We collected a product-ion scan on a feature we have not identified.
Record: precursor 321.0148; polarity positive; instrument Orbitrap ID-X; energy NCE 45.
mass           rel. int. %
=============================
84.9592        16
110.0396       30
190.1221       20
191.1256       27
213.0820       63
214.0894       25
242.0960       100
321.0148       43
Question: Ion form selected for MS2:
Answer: [M+H]+
Question: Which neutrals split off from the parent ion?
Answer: Br (a bromine radical) to 242.0960
Question: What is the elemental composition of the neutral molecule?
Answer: C13H10BrFN4
Question: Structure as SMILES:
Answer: Cc1cc2nn(-c3ccc(F)cc3)nc2c(Br)c1N
